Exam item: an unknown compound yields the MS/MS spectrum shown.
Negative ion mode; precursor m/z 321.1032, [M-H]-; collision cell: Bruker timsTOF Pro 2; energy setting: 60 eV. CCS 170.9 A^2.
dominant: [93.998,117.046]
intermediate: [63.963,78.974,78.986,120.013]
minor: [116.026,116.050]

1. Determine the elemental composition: C14H18N4O3S
2. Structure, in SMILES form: CS(=O)(=O)N1CCCN(C(=O)c2n[nH]c3ccccc23)CC1
